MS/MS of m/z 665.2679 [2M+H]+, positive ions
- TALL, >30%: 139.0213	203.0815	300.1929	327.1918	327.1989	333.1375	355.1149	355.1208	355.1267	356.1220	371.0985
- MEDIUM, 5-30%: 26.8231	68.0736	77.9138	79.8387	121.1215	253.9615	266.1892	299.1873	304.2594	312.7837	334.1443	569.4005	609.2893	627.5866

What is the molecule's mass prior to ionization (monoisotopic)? 332.1307. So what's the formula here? C16H20N4O2S. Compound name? 4-{1-[3-(thiophen-3-yl)-1H-pyrazole-4-carbonyl]pyrrolidin-3-yl}morpholine. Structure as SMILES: O=C(c1c[nH]nc1-c1ccsc1)N1CCC(N2CCOCC2)C1. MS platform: Bruker timsTOF Pro 2. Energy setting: 20/40/60 eV combined. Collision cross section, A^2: 257.7.
